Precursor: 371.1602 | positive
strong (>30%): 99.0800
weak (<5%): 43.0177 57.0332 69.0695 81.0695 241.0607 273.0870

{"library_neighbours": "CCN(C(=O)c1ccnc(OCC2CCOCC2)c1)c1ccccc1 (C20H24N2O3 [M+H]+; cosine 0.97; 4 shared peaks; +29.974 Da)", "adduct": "[M+H]+", "formula": "C20H22N2O5", "fragments": "99.0800 C6H11O+", "smiles": "COC(=O)c1ccc(NC(=O)c2ccnc(OCC3CCOCC3)c2)cc1", "instrument": "Orbitrap ID-X", "collision_energy": "NCE 20%"}
